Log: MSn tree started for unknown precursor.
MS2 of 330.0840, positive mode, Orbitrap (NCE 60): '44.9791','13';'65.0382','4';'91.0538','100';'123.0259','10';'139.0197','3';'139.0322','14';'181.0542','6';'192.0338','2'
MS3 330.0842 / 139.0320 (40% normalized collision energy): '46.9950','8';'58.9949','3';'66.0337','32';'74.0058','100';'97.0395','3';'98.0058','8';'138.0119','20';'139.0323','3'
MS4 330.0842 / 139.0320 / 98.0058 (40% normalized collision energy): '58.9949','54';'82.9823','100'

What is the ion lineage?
C15H16N5S2+, minus C9H9N3S gives C6H7N2S+, minus C2H3N gives C4H4NS+
Precursor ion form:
[M+H]+
Which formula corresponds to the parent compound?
C15H15N5S2
Top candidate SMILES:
CSc1nc(C)cc(-n2cnc(SCc3ccccc3)n2)n1
